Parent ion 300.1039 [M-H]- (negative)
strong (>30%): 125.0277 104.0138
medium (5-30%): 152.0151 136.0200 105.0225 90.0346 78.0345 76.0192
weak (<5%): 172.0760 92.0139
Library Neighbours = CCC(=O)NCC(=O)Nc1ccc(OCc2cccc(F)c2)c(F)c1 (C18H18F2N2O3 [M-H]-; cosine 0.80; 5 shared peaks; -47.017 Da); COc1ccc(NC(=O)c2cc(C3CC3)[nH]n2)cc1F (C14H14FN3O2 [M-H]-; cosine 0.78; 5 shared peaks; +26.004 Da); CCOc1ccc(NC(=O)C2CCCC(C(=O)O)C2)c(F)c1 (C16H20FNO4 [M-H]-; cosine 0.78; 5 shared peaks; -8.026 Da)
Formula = C17H16FNO3
Groups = amide; phenol; benzene ring; aryl fluoride
Smiles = c1cc(NC(=O)C2COc3cc(C)c(C)cc32)c(F)cc1O
Instrument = Bruker timsTOF Pro 2
Collision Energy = 60 eV
Ccs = 198.2
